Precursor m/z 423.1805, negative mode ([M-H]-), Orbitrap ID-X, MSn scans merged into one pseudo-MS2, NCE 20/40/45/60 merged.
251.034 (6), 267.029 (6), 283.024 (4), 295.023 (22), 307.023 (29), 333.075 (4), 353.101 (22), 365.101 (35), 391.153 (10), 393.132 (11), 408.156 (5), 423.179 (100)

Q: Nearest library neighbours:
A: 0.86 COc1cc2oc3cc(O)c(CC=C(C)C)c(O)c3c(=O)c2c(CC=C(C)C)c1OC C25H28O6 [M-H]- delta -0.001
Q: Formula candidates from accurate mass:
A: C21H32F4S2 (-0.9 ppm), C25H28O6 (-1.9 ppm), C16H33ClF3N2O3P (+2.0 ppm); 75 CHNOPSFCl formulas within 5 ppm
Q: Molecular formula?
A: C25H28O6
Q: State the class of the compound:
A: 1-benzopyrans
Q: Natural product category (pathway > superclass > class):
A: Shikimates and Phenylpropanoids > Xanthones
Q: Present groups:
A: phenol; methoxy; benzene ring; prenyl
Q: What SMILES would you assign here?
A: COc1cc2oc3cc(O)c(OC)c(CC=C(C)C)c3c(=O)c2c(O)c1CC=C(C)C
Q: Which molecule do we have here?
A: beta-Mangostin
Q: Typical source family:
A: Clusiaceae
